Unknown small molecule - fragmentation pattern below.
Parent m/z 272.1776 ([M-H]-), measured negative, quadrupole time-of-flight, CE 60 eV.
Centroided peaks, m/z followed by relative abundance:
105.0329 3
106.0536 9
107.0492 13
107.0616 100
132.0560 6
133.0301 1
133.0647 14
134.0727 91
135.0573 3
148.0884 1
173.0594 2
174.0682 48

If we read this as [M-H]-, the neutral should be 272.1776 + 1.0073 = 273.1849 Da.
Considering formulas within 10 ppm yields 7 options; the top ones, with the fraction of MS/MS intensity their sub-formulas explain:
C13H24FN3O2 -1.4 ppm, 42%
C16H23N3O +2.8 ppm, 100%
C9H20FN9 +8.4 ppm, 97%
C13H27N3OS -9.5 ppm, 42%
m/z 133.0301 unexplained by C9H20FN9; explained by C16H23N3O as C6H3N3O-.
Chosen: C16H23N3O. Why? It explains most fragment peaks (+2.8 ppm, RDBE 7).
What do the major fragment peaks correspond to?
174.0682 C9H8N3O-, loss of C7H14
134.0727 C7H8N3-, loss of C9H14O
107.0616 C6H7N2-, loss of C10H15NO
107.0492 C7H7O-, loss of C9H15N3
106.0536 C6H6N2-, loss of C10H16NO
Bond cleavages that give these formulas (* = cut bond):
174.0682 *CC(=O)Nc1cnc(C2CC2)nc1
134.0727 *Nc1cnc(C2CC2)nc1
Output: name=4-cyclopentyl-N-(2-cyclopropylpyrimidin-5-yl)butanamide; formula=C16H23N3O; smiles=O=C(CCCC1CCCC1)Nc1cnc(C2CC2)nc1
